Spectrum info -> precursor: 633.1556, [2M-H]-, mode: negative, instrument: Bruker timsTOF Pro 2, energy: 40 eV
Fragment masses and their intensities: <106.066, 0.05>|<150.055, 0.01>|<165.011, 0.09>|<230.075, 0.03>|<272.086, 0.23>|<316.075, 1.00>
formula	C17H16ClNO3
smiles	Cc1ccc(C(=O)O)cc1NC(=O)CCc1cccc(Cl)c1
